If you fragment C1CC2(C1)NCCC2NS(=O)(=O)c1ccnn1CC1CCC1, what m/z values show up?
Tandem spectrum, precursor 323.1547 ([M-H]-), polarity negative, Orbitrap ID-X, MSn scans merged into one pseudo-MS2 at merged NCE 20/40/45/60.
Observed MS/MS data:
[52.0189]=59
[63.9621]=141
[67.0299]=101
[77.9655]=146
[95.0613]=149
[108.0816]=31
[123.0924]=36
[130.9919]=32
[186.0340]=37
[214.0653]=278
[267.0919]=121
[293.1075]=21
[295.1230]=272
[323.1546]=999
